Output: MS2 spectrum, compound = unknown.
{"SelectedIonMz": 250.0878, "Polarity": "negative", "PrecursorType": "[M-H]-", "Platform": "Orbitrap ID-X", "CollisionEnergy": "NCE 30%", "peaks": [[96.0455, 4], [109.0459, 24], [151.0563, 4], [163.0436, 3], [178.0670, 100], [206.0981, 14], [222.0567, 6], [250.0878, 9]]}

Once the [M-H]- adduct is accounted for, M = 250.0878 + 1.0073 = 251.0951 Da.
Considering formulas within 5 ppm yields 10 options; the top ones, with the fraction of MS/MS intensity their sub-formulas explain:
C8H15ClFN5O +0.6 ppm, 87%
C7H15FN5O2P +1.3 ppm, 87%
C13H14FNO3 -2.8 ppm, 100%
Assigning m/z 206.0981 as C12H13FNO- works for C13H14FNO3; the same peak has no subformula in C8H15ClFN5O.
Given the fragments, C13H14FNO3 is the most plausible formula (-2.8 ppm; RDBE 7).
Top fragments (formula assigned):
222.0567 C11H9FNO3-, loss of ethylene (C2H4)
206.0981 C12H13FNO-, loss of carbon dioxide (CO2)
178.0670 C10H9FNO-, loss of C3H4O2
109.0459 C7H6F-, loss of C6H7NO3
96.0455 C5H6NO-, loss of C8H7FO2
Confirmed: Cc1cc(F)cc(C(=O)NC2(C(=O)O)CCC2)c1 (C13H14FNO3).
